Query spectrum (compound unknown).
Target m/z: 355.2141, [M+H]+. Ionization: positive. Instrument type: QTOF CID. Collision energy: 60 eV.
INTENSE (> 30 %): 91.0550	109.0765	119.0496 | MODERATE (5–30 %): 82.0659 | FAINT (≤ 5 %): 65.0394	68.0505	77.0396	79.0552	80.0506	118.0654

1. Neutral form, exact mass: 354.2056
2. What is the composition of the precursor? C20H27N4O2+
3. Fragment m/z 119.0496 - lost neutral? C12H20N4O
4. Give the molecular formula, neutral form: C20H26N4O2
5. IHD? 10
6. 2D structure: Cc1cc(C)n(CC(=O)N2CCC(NC(=O)c3ccccc3C)CC2)n1
